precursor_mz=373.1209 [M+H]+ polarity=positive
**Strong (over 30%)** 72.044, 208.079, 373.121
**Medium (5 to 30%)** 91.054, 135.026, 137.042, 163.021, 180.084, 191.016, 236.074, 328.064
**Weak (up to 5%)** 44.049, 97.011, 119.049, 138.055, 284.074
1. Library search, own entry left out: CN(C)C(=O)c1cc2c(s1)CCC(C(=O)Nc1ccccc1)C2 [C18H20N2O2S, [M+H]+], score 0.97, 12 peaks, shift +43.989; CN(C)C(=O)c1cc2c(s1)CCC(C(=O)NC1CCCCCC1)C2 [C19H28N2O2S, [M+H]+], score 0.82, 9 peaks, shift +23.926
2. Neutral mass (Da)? 372.1144
3. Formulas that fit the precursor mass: C12H14F6N6O (+0.8 ppm), C19H20N2O4S (-2.0 ppm), C15H13F5N6 (+3.9 ppm); 66 CHNOPSFCl formulas within 5 ppm
4. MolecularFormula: C19H20N2O4S
5. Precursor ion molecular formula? C19H21N2O4S+
6. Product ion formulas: 208.079 C11H14NOS+, 163.021 C9H7OS+, 72.044 C3H6NO+
7. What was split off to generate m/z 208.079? C8H7NO3
8. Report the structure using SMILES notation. CN(C)C(=O)c1cc2c(s1)CCC(C(=O)Nc1ccc3c(c1)OCO3)C2
9. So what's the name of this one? N5-(2H-1,3-BENZODIOXOL-5-YL)-N2,N2-DIMETHYL-4,5,6,7-TETRAHYDRO-1-BENZOTHIOPHENE-2,5-DICARBOXAMIDE
10. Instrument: Orbitrap ID-X, MSn scans merged into one pseudo-MS2
11. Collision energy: merged NCE 20/30/40/60
